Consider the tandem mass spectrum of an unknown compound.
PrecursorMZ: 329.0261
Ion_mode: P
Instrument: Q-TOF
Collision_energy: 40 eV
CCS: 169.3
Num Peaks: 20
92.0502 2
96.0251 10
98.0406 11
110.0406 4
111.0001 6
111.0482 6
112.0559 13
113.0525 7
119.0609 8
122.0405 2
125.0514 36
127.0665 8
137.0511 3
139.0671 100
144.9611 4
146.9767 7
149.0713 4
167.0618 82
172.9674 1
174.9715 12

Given [M+H]+, one obtains M = 329.0261 - 1.0073 = 328.0188 Da.
Elemental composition C14H11Cl2FN2O2 (+2.0 ppm, RDBE 9), picked from 115 formulas within 10 ppm.
Annotated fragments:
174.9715 C7H5Cl2O+, loss of C7H7FN2O
167.0618 C8H8FN2O+, loss of C6H4Cl2O
146.9767 C6H5Cl2+, loss of C8H7FN2O2
139.0671 C7H8FN2+, loss of C7H4Cl2O2
127.0665 C6H8FN2+, loss of C8H4Cl2O2
125.0514 C6H6FN2+, loss of C8H6Cl2O2
119.0609 C7H7N2+, loss of C7H5Cl2FO2
98.0406 C5H5FN+, loss of C9H7Cl2NO2
96.0251 C5H3FN+, loss of C9H9Cl2NO2
Which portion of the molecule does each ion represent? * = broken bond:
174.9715 *COc1ccc(Cl)cc1Cl
167.0618 *CC(=O)N(C)c1ncccc1F
146.9767 *c1ccc(Cl)cc1Cl
127.0665 *N(C)c1ncccc1F
The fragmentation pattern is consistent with CN(C(=O)COc1ccc(Cl)cc1Cl)c1ncccc1F, formula C14H11Cl2FN2O2.
